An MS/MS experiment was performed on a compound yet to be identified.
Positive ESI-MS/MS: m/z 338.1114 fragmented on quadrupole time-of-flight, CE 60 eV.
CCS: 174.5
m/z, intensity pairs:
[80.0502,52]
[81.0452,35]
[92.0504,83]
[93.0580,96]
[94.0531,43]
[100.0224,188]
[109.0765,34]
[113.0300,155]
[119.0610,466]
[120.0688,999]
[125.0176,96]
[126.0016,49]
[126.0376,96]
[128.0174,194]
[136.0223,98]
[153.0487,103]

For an [M+H]+ ion, the uncharged species has mass 338.1114 - 1.0073 = 337.1041 Da.
Formula: C14H19N5OS2, +3.0 ppm, RDBE 8 (one of 73 candidates at 10 ppm).
Fragment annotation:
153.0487 C7H9N2S+, loss of C7H11N3OS
136.0223 C7H6NS+, loss of C7H14N4OS
125.0176 C5H5N2S+, loss of C9H15N3OS
100.0224 C4H6NS+, loss of C10H14N4OS
80.0502 C5H6N+, loss of C9H14N4OS2
Assign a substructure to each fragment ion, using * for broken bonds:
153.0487 *Cc1csc(N(*)C2CC2)n1
100.0224 *Cc1csc(*)n1
The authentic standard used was N-cyclopropyl-N-[4-({[4-(propan-2-yl)-4H-1,2,4-triazol-3-yl]sulfanyl}methyl)-1,3-thiazol-2-yl]acetamide, C14H19N5OS2, SMILES CC(=O)N(c1nc(CSc2nncn2C(C)C)cs1)C1CC1.
